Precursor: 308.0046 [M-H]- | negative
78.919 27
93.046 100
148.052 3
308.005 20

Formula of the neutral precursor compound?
C12H12BrN3O2
Precursor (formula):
C12H11BrN3O2-
Determine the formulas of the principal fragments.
148.052 C7H6N3O-; 93.046 C5H5N2-; 78.919 Br-
double_bond_equivalents:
8
What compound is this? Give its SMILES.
Cc1cc(Br)oc1C(=O)NCCc1ccnnc1
Instrument:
Bruker timsTOF Pro 2
Collision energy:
stepped 20/40/60 eV
Collision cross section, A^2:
163.6
